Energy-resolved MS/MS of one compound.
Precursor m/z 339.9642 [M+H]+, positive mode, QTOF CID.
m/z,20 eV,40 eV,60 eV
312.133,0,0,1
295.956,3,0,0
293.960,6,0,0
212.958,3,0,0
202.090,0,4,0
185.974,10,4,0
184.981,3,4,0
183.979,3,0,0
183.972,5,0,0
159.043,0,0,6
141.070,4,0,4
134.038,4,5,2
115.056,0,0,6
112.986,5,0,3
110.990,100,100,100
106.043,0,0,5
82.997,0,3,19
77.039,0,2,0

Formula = C13H10BrNO3S
Smiles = O=C(NC(C(=O)O)c1ccc(Br)cc1)c1ccsc1
